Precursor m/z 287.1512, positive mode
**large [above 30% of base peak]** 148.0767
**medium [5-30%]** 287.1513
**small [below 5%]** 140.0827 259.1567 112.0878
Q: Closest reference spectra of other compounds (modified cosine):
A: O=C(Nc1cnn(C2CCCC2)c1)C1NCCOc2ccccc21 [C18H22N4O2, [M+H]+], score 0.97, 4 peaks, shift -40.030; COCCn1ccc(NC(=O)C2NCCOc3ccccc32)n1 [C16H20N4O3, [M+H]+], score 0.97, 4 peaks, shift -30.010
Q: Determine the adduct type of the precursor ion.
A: [M+H]+
Q: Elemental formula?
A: C15H18N4O2
Q: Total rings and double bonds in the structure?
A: 9
Q: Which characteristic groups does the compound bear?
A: amide, secondary amine, benzene ring, pyrazole
Q: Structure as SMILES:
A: Cc1c(NC(=O)C2NCCOc3ccccc32)cnn1C
Q: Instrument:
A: Bruker timsTOF Pro 2
Q: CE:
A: 20 eV
Q: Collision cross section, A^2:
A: 170.7
